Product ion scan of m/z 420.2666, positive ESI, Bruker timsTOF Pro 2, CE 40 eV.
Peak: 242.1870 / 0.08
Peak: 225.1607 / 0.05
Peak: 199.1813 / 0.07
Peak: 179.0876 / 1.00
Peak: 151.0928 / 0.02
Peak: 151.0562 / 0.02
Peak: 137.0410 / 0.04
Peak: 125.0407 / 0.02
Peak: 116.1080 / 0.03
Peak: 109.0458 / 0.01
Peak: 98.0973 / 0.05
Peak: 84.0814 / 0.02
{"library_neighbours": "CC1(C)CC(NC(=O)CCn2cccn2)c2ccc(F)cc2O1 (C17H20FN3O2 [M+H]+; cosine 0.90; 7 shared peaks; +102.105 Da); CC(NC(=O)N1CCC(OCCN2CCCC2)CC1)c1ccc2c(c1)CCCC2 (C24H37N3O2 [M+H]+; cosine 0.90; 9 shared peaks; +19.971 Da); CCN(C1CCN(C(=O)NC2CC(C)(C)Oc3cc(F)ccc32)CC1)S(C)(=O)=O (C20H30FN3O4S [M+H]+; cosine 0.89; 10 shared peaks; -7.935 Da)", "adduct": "[M+H]+", "neutral_mass": "419.2584", "formula": "C23H34FN3O3", "fragments": "242.1870 C12H24N3O2+, 199.1813 C11H23N2O+, 179.0876 C11H12FO+", "smiles": "CC1(C)CC(NC(=O)N2CCC(OCCN3CCCC3)CC2)c2ccc(F)cc2O1"}
